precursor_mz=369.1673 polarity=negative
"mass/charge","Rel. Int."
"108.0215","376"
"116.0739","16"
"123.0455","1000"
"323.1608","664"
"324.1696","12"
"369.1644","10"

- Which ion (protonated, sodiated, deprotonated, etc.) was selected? [M+HCOO]-
- Formula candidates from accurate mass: C16H24N2O5 (+1.8 ppm), C14H26F2N2O2S (+2.4 ppm), C14H29O6P (-3.3 ppm), C10H25N6O4P (+5.0 ppm), C20H24N2S (+9.5 ppm); 33 CHNOPSFCl formulas within 10 ppm
- What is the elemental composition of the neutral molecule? C16H24N2O5
- Assign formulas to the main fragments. 323.1608 C16H23N2O5-, 123.0455 C7H7O2-, 108.0215 C6H4O2-
- Detected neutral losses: CH2O2 (formic acid from the adduct) to 323.1608
- List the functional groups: alcohol, methoxy, urea, benzene ring, morpholine
- Please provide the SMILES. COc1cccc(OC(C)CNC(=O)N2CCOC(CO)C2)c1
- Which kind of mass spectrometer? Bruker timsTOF Pro 2
- CE: 20/40/60 eV combined
- Collision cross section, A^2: 187.5
